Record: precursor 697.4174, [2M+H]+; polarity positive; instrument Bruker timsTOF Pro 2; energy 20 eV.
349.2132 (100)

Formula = C19H28N2O4
